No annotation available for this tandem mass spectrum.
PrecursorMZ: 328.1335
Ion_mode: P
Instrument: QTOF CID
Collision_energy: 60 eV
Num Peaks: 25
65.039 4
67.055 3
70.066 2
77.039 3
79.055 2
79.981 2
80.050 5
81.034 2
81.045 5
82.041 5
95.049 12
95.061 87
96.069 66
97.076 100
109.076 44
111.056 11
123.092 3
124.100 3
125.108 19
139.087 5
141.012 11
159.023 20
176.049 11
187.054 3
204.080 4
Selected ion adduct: [M+H]+. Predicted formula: C14H21N3O4S. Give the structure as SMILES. CCn1nc(C)c(S(=O)(=O)NC(COC)c2ccco2)c1C.
